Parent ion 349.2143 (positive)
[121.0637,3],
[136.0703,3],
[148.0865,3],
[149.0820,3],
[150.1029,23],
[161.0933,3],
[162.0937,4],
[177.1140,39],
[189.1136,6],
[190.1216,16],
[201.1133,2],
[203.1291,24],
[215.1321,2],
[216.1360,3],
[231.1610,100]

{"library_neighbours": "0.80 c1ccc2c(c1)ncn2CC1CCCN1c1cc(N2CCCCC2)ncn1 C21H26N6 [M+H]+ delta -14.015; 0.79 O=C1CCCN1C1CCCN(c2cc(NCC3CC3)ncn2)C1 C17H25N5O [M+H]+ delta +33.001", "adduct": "[M+H]+", "candidate_formulas": "C18H33ClO4 (+0.8 ppm), C20H24N6 (+2.2 ppm), C12H25F5N6 (+2.7 ppm); 31 CHNOPSFCl formulas within 10 ppm", "formula": "C20H24N6", "smiles": "c1cccc2c1ncn2CC1CCCN1c1cc(NCC2CC2)ncn1", "instrument": "Bruker timsTOF Pro 2", "collision_energy": "40 eV", "ccs": "266.3"}
